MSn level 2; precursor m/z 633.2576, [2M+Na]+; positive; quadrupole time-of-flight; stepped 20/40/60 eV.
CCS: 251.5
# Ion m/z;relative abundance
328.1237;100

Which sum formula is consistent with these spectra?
C16H17F2N3O
Main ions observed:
328.1237 C16H17F2N3NaO+
Determine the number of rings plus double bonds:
9
